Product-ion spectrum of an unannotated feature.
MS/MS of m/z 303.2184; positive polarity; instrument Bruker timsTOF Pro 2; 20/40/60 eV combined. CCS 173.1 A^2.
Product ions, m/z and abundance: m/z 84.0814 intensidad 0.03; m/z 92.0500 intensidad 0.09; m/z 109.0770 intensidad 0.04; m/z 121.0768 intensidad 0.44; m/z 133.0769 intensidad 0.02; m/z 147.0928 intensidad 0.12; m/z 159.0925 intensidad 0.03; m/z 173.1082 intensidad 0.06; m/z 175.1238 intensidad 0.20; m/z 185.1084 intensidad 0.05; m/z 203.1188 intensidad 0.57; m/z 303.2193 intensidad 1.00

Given [M+H]+, one obtains M = 303.2184 - 1.0073 = 302.2111 Da.
Candidates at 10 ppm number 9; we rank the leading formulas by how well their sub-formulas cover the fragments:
C17H26N4O +1.5 ppm, 100%
C10H23FN10 +6.6 ppm, 55%
C12H26F4N4 +5.8 ppm, 35%
C14H27FN4O2 -2.3 ppm, 4%
C15H31N2O2P -3.9 ppm, 4%
Fragment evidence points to C17H26N4O; deviation +1.5 ppm, 7 rings plus double bonds.
Main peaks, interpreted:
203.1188 C12H15N2O+, loss of C5H12N2
185.1084 C12H13N2+, loss of C5H14N2O
175.1238 C11H15N2+, loss of C6H12N2O
173.1082 C11H13N2+, loss of C6H14N2O
147.0928 C9H11N2+, loss of C8H16N2O
121.0768 C7H9N2+, loss of C10H18N2O
92.0500 C6H6N+, loss of C11H21N3O
Note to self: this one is Cc1ccc(N2CCC(C(=O)N3CCCC(N)C3)CC2)nc1, C17H26N4O.
